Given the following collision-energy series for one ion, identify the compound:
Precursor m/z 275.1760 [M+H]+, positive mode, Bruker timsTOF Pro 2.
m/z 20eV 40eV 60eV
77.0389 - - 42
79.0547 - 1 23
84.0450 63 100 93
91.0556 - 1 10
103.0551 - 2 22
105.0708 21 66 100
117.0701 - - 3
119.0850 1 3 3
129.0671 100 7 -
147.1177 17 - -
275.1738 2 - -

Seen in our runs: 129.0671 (C5H9N2O2+) tops the low-energy scan, 105.0708 (C8H9+) tops the high-energy scan.
1. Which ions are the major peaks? 147.1177 C11H15+, 129.0671 C5H9N2O2+, 105.0708 C8H9+, 103.0551 C8H7+, 91.0556 C7H7+, 84.0450 C4H6NO+, 79.0547 C6H7+, 77.0389 C6H5+
2. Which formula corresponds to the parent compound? C16H22N2O2
3. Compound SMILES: Cc1ccccc1CC(C)(C)NC(=O)C1CCC(=O)N1
4. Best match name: N-[2-methyl-1-(2-methylphenyl)propan-2-yl]-5-oxopyrrolidine-2-carboxamide
